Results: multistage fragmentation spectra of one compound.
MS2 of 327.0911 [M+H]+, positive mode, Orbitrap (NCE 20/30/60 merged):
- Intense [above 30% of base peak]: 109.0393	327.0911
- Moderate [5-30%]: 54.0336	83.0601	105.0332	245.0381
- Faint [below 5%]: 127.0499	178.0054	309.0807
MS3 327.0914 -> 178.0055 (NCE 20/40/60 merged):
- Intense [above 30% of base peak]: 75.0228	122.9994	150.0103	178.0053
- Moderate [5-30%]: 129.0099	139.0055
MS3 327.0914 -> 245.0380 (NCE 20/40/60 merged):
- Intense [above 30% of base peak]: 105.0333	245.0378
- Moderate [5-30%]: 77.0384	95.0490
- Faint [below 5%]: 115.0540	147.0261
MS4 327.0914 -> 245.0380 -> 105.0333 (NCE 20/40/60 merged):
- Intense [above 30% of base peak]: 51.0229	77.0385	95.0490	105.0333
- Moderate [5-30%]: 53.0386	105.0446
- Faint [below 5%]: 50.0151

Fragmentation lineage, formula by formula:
C16H15N4O2S+ -(C4H6N2)-> C12H9N2O2S+
formula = C16H14N4O2S
smiles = CC(=O)c1sc(NC(=O)c2ccnn2C)nc1-c1ccccc1
